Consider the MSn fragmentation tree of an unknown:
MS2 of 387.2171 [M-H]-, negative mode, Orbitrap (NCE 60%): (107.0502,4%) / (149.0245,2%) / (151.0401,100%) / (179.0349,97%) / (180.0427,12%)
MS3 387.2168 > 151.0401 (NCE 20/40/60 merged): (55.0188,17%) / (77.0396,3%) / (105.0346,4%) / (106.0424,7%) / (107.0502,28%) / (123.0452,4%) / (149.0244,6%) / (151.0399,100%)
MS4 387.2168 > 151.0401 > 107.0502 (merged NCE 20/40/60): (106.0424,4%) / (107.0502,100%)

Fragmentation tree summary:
C23H31O5- -(C15H24O2)-> C8H7O3- -(CO2)-> C7H7O-
1. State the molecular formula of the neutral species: C23H32O5
2. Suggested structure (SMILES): CC1CCC2C(=CCC(O)C2(C)C)C1(C)Cc1c(O)cc(CO)c(C=O)c1O
3. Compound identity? Myrothecisin D
